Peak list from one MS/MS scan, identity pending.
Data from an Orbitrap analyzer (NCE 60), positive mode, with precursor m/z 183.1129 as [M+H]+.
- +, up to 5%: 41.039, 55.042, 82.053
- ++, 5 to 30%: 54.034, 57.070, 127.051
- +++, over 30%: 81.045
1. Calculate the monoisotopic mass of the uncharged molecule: 182.1055
2. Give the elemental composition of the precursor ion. C9H15N2O2+
3. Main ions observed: 127.051 C5H7N2O2+, 81.045 C4H5N2+, 57.070 C4H9+, 41.039 C3H5+
4. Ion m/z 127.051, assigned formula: C5H7N2O2+
5. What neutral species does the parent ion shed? C4H8 (butene) to 127.051
6. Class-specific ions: 57.070 = butyl cation
7. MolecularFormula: C9H14N2O2
8. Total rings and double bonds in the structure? 4
9. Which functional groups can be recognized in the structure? carboxylic acid; pyrazole
10. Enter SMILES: c1(CC(=O)O)cnn(C(C)(C)C)c1
